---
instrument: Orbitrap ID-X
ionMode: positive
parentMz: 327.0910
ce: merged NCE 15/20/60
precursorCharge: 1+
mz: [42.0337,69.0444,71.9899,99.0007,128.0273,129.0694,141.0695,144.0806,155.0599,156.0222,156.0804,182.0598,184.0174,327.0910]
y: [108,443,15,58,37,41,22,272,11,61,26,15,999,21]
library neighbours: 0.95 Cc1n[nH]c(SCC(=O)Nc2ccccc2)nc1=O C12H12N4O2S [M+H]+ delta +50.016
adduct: [M+H]+
formula: C16H14N4O2S
precursor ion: C16H15N4O2S+
fragments: 184.0174 C6H6N3O2S+, 156.0222 C5H6N3OS+, 144.0806 C10H10N+, 129.0694 C10H9+, 42.0337 C2H4N+
groups: amide; thioether; benzene ring
smiles: O=c1nc(SCC(=O)Nc2ccc3ccccc3c2)[nH]nc1C
